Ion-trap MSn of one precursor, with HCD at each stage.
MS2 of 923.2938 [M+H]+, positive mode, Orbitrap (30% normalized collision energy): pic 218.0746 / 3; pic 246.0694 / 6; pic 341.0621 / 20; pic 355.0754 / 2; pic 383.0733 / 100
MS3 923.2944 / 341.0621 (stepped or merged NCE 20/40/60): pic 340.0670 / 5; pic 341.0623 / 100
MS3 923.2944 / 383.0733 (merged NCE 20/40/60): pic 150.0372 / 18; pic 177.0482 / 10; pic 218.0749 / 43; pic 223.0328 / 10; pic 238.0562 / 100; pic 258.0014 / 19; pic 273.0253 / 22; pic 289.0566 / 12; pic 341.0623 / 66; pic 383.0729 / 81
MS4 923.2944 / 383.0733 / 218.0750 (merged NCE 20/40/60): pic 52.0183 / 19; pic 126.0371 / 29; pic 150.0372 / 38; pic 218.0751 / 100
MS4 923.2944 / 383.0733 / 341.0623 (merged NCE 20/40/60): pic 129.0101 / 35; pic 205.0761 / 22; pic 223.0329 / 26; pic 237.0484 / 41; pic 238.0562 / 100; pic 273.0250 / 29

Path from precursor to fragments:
C46H48ClN8O9S+, minus C29H34N4O9 gives C17H14ClN4S+
1. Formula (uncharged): C46H47ClN8O9S
2. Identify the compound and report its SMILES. C1(=O)NC(=O)CCC1N1C(=O)c2cccc(NCCOCCOCCOCCOc3ccc(NC(=O)CC4N=C(c5ccc(Cl)cc5)c5c(sc(C)c5C)-n5c(C)nnc54)cc3)c2C1=O
